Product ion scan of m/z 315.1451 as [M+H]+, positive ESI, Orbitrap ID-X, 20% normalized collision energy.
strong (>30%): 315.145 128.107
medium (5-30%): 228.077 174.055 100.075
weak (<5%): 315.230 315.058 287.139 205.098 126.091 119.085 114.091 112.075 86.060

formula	C16H18N4O3
smiles	O=c1oc2ccccc2c2c1nnn2CCCN1CCOCC1
